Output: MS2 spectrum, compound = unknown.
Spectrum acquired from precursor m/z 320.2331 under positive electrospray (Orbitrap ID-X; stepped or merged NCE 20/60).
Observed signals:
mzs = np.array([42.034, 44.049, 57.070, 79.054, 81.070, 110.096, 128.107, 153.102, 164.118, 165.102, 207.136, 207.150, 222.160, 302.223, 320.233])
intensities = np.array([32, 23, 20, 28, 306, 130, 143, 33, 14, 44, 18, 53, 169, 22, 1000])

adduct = [M+H]+
fragments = 222.160 C12H20N3O+, 128.107 C7H14NO+, 81.070 C6H9+
formula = C18H29N3O2
rdbe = 6
groups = alcohol; tertiary amine
name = 6-tert-butyl-2-{[1-(2-hydroxycyclohexyl)azetidin-3-yl]methyl}-2,3-dihydropyridazin-3-one
smiles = C1(O)CCCCC1N1CC(Cn2nc(C(C)(C)C)ccc2=O)C1
